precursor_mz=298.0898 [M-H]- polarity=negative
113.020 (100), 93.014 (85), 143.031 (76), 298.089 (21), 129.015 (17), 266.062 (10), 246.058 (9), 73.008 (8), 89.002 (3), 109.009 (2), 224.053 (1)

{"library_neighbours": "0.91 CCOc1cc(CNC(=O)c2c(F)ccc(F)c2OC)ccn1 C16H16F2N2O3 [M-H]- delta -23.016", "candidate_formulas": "C14H15F2NO4 (+0.5 ppm), C8H16F2N5O3P (+4.0 ppm), C10H22NO5PS (+4.8 ppm), C20H13NO2 (+8.2 ppm); 38 CHNOPSFCl formulas within 10 ppm", "formula": "C14H15F2NO4", "fragments": "266.062 C13H10F2NO3-, 246.058 C13H9FNO3-, 143.031 C7H5F2O-, 129.015 C6H3F2O-, 113.020 C6H3F2-, 93.014 C6H2F-", "neutral_losses": "CH4O (methanol) to 266.062", "smiles": "COc1c(F)ccc(F)c1C(=O)N1CCCC1CC(=O)O", "instrument": "Bruker timsTOF Pro 2", "collision_energy": "20/40/60 eV combined", "ccs": "174.6"}
